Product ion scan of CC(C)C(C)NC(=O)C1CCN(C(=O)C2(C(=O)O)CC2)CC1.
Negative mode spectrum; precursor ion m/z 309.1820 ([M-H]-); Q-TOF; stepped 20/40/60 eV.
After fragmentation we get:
Abundant, 30-100%: [265.193 [C15H25N2O2-]]
Less abundant, 5-30%: [84.047 [C4H6NO-]	152.108 [C9H14NO-]	180.140 [C11H18NO-]	309.183 [C16H25N2O4-]]
